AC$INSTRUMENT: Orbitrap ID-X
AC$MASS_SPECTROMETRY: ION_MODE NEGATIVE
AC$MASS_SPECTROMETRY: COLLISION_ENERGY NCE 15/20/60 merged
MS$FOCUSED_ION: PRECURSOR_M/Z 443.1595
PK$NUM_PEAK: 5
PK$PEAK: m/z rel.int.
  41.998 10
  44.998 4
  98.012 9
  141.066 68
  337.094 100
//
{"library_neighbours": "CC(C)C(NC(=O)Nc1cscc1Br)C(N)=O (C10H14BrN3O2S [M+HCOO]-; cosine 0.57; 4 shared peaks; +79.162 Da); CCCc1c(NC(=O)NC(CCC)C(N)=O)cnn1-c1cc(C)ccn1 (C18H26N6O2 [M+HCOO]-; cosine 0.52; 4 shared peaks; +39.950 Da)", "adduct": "[M+HCOO]-", "candidate_formulas": "C19H33Cl2FOS (-0.1 ppm), C19H27ClN2O5 (+1.1 ppm), C13H27F4N2O5P (+4.8 ppm); 60 CHNOPSFCl formulas within 5 ppm", "formula": "C19H27ClN2O5", "fragments": "337.094 C16H18ClN2O4-; 141.066 C6H9N2O2-; 44.998 CHO2-; 41.998 CNO-", "class": "Hybrid peptides", "groups": "ester, amide, methoxy, carbamate, benzene ring, aryl chloride", "smiles": "COC(=O)CC(NC(=O)C(NC(=O)OC(C)C)C(C)C)c1ccc(Cl)cc1", "name": "(S,S)-Valifenalate"}
